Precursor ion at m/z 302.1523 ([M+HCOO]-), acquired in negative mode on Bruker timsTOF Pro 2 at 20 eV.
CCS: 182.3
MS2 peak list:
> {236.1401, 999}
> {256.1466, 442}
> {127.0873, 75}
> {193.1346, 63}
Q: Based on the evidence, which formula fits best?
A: C12H20FN3O2
Q: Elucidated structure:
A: CCN1CCN(C(=O)NC2CC(C)(F)C2)CC1=O
